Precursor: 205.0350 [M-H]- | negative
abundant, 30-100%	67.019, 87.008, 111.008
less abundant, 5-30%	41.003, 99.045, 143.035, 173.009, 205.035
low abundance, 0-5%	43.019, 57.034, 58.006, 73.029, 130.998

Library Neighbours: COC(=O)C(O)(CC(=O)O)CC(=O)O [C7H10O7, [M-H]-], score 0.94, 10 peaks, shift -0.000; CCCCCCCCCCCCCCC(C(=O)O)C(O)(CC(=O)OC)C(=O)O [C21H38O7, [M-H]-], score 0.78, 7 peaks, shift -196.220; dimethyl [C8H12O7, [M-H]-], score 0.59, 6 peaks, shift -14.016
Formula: C7H10O7
Fragments: 143.035 C6H7O4-; 111.008 C5H3O3-; 87.008 C3H3O3-; 67.019 C4H3O-; 41.003 C2HO-
Np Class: Fatty acids / Fatty Acids and Conjugates
Smiles: COC(=O)CC(O)(CC(=O)O)C(=O)O
Instrument: Orbitrap ID-X, MSn scans merged into one pseudo-MS2
Collision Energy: merged NCE 15/20/40/60
